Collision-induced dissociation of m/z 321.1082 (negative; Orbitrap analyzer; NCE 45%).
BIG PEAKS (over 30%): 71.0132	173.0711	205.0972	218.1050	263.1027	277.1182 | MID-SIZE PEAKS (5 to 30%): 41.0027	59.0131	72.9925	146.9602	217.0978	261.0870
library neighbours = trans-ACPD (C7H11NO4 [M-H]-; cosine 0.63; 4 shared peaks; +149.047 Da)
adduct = [M-H]-
neutral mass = 322.1165
candidate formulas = C18H23ClOS (-1.0 ppm), C16H19FN2O2S (+1.1 ppm), C15H18N2O6 (-3.1 ppm); 29 CHNOPSFCl formulas within 5 ppm
formula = C15H18N2O6
groups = carboxylic acid; amide; methoxy; carbamate; benzene ring
smiles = COC(=O)N1CCCc2cc(NC(=O)COCC(=O)O)ccc21
